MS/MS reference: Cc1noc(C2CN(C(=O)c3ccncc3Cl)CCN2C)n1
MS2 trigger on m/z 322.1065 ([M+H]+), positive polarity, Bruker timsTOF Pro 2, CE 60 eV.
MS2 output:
m/z | RA | Ion
83.060 | 12 | C4H7N2+
84.985 | 42 | 
97.076 | 17 | C5H9N2+
98.085 | 21 | C5H10N2+
111.995 | 100 | C5H3ClN+
114.011 | 18 | C5H5ClN+
127.019 | 5 | 
131.060 | 5 | C8H7N2+
132.069 | 8 | C8H8N2+
139.990 | 74 | C6H3ClNO+
158.072 | 6 | 
159.080 | 5 | 
Ion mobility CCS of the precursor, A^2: 173.4
